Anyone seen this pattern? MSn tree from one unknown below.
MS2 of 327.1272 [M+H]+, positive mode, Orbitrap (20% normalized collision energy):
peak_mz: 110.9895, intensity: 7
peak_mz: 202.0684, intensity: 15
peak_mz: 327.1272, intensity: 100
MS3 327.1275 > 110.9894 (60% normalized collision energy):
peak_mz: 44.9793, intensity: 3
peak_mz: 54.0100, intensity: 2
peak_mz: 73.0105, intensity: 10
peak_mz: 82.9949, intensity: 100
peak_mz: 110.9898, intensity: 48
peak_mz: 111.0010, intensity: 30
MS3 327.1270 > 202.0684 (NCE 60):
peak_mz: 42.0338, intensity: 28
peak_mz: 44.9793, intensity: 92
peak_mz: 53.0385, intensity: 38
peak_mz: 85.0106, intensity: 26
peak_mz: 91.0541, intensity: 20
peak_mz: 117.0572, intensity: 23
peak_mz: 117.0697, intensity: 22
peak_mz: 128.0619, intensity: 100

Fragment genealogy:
C17H19N4OS+ -(C12H16N4)-> C5H3OS+
formula	C17H18N4OS
name	3-{3-ETHYL-3H-IMIDAZO[4,5-B]PYRIDIN-2-YL}-1-(THIOPHENE-3-CARBONYL)PYRROLIDINE
smiles	CCn1c(C2CCN(C(=O)c3ccsc3)C2)nc2cccnc21
